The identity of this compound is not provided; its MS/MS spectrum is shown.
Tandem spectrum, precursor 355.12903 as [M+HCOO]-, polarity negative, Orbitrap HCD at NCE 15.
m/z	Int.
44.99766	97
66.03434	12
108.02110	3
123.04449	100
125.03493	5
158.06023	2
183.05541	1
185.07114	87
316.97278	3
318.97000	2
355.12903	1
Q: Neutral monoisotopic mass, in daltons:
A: 310.1317
Q: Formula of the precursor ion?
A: C19H19N2O5-
Q: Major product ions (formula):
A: 185.07114 C11H9N2O-; 123.04449 C7H7O2-; 66.03434 C4H4N-
Q: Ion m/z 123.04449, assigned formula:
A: C7H7O2-
Q: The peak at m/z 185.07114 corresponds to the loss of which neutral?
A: C8H10O4
Q: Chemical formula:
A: C18H18N2O3
Q: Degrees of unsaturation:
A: 11
Q: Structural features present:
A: methoxy; urea; benzene ring; alkyne
Q: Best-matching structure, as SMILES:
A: c1(OC)ccccc1OCC#CCNC(=O)Nc1ccccc1
